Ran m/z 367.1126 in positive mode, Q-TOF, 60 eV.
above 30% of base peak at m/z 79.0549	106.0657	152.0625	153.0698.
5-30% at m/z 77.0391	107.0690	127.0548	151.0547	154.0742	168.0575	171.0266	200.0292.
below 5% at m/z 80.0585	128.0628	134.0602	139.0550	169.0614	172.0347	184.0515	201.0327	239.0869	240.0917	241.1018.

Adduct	[M+H]+
Neutral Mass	366.1038
Precursor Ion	C20H19N2O3S+
Fragments	200.0292 C12H8OS+, 171.0266 C11H7S+, 153.0698 C12H9+, 152.0625 C12H8+, 151.0547 C12H7+, 106.0657 C7H8N+, 79.0549 C6H7+, 77.0391 C6H5+
Diagnostic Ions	77.0391 = phenyl
Formula	C20H18N2O3S
Rdbe	13
Groups	amide, sulfonamide, benzene ring
Smiles	NC(=O)C(NS(=O)(=O)c1ccccc1-c1ccccc1)c1ccccc1
